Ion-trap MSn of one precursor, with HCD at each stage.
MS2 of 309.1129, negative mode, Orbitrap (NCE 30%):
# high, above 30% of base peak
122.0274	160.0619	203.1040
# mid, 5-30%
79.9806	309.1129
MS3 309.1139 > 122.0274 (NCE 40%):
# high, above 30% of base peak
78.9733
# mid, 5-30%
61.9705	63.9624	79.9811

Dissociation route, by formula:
C12H17N6O2S- -(C9H9N5)-> C3H8NO2S-
- Ion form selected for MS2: [M-H]-
- Formula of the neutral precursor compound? C12H18N6O2S
- Deduced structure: CCCS(=O)(=O)NCCNc1ccc(-n2cccn2)nn1
